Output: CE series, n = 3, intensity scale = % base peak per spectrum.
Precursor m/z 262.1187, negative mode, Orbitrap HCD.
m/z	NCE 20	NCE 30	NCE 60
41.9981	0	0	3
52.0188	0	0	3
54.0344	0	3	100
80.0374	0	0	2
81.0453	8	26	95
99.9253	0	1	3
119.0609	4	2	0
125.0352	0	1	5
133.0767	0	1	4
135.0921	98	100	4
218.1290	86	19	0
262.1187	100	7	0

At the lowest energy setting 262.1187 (C13H16N3O3-) is the base peak; at the highest, 54.0344 (C3H4N-) is.
Adduct: [M-H]-
Fragments: 218.1290 C12H16N3O-, 135.0921 C8H11N2-, 81.0453 C4H5N2-, 54.0344 C3H4N-
Formula: C13H17N3O3
Smiles: OC(=O)C1CCC(=O)N(C2CC2)C1c1ccnn1C
